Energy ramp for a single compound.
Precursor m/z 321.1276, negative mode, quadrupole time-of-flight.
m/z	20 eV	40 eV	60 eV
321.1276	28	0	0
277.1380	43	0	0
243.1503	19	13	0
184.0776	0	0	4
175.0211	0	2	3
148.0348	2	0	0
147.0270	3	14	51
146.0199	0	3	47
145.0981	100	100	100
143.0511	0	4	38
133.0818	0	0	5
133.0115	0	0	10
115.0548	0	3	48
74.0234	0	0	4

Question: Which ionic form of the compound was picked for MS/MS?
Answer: [M-H]-
Question: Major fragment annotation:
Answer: 277.1380 C15H21N2OS-; 243.1503 C15H19N2O-; 147.0270 C9H7S-; 146.0199 C9H6S-; 145.0981 C6H13N2O2-; 143.0511 C10H7O-; 133.0115 C8H5S-; 115.0548 C9H7-
Question: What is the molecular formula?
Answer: C16H22N2O3S
Question: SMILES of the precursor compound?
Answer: CN(C)CCN(CC(=O)O)C(=O)C1SCCc2ccccc21
